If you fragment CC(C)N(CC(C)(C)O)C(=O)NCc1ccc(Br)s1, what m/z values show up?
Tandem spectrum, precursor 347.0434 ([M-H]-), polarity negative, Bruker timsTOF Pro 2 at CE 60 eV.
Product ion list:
LARGE, over 30%:
78.919 [Br-]
MEDIUM, 5 to 30%:
80.981 [C4HS-]; 160.905 [C4H2BrS-]
CCS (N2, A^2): 175.0
